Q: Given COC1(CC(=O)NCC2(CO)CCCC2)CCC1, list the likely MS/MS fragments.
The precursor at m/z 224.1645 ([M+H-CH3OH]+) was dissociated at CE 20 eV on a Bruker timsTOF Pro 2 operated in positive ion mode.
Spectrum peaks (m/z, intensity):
95.0863: 100.0
224.1654: 82.5
138.0923: 49.4
156.1027: 15.7
112.1130: 11.8
112.0764: 10.0
206.1546: 9.7
74.0241: 8.7
Collision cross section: 153.4
